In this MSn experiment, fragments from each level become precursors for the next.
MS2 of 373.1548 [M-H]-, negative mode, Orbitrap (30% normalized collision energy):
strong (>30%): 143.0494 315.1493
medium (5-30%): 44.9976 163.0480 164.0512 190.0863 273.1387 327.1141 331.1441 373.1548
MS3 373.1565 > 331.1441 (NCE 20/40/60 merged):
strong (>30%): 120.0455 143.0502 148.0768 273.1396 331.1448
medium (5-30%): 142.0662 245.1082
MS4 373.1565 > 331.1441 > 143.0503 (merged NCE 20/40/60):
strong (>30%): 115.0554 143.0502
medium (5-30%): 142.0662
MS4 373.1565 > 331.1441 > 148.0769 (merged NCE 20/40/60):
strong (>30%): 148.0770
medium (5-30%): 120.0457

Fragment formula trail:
C23H21N2O3- -(C2H2O)-> C21H19N2O2- -(C11H12N2O)-> C10H7O-
C23H21N2O3- -(C2H2O)-> C21H19N2O2- -(C12H9NO)-> C9H10NO-
{"formula": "C23H22N2O3", "smiles": "CC(=O)N1CCCc2ccc(NC(=O)COc3ccc4ccccc4c3)cc21"}
